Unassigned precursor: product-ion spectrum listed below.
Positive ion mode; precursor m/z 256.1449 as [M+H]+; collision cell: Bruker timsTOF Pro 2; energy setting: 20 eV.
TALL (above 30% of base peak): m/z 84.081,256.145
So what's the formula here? C15H17N3O. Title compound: 2-(pyrrolidin-1-yl)-N-(quinolin-3-yl)acetamide. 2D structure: O=C(CN1CCCC1)Nc1cnc2ccccc2c1.
